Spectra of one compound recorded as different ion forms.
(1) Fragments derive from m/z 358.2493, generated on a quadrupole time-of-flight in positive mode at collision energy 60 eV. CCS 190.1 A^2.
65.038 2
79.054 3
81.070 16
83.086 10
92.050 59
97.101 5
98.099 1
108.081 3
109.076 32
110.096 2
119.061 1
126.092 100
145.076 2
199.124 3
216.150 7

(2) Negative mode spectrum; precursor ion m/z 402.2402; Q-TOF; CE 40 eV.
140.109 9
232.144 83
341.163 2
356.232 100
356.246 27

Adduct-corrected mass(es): 357.2420 from 358.2493 as [M+H]+, 357.2420 from 402.2402 as [M+HCOO]-.
1. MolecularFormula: C21H31N3O2
2. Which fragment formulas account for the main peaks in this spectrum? from the [M+H]+ precursor, 126.092 C7H12NO+; 109.076 C6H9N2+; 92.050 C6H6N+; 83.086 C6H11+; 81.070 C6H9+
3. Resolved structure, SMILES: O=C(CC1CCCCC1)NC1CCC(C(=O)NCc2ccccn2)CC1
